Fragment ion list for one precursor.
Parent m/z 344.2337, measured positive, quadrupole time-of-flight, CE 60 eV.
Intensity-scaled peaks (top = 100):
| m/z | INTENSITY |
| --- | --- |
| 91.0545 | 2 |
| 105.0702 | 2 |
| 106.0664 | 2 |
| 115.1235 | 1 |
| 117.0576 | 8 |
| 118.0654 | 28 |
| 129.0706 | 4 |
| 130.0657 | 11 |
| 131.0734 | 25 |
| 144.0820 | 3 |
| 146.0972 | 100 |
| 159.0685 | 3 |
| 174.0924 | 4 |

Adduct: [M+H]+
Formula: C20H29N3O2
Smiles: CCN(CC)C1CCN(C(=O)CN2C(=O)CCCc3ccccc32)C1
